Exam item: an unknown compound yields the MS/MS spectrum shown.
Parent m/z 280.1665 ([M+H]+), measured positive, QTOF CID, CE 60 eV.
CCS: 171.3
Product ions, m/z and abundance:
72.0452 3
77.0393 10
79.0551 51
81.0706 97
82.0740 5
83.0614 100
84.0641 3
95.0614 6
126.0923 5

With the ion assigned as [M+H]+, the free molecule has mass 280.1665 - 1.0073 = 279.1592.
12 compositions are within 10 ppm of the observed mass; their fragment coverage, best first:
C11H22FN3O4 -0.8 ppm, 97%
C14H21N3O3 +3.3 ppm, 97%
C9H19F2N7O -9.6 ppm, 97%
C12H18FN7 -5.5 ppm, 94%
Fragment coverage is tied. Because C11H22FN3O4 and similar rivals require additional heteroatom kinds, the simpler C14H21N3O3 is chosen (+3.3 ppm; RDBE 6).
Main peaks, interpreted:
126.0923 C7H12NO+, loss of C7H10N2O2
95.0614 C5H7N2+, loss of C9H15NO3
83.0614 C4H7N2+, loss of C10H15NO3
81.0706 C6H9+, loss of C8H13N3O3
79.0551 C6H7+, loss of C8H15N3O3
77.0393 C6H5+, loss of C8H17N3O3
72.0452 C3H6NO+, loss of C11H16N2O2
Which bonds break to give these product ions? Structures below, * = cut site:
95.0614 *Cn1cc(C)cn1
83.0614 *n1cc(C)cn1
81.0706 *C1CCC(*)CC1
79.0551 *C1CCC(*)CC1
The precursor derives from 4-[3-(4-methyl-1H-pyrazol-1-yl)propanamido]cyclohexane-1-carboxylic acid (C14H21N3O3), SMILES Cc1cnn(CCC(=O)NC2CCC(C(=O)O)CC2)c1.
Chiral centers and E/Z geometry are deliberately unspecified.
